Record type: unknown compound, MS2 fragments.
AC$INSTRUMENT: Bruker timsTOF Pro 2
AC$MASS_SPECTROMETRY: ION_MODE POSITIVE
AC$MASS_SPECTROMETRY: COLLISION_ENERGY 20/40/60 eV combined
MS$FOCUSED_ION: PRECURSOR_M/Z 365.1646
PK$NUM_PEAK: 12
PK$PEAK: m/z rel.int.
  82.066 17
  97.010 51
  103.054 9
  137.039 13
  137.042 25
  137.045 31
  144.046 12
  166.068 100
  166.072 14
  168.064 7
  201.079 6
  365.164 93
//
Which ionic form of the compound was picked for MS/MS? [M+Na]+
Neutral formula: C20H26N2OS
Which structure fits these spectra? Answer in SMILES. O=C(CCc1ccccc1)NC1CCN(CCc2cccs2)CC1
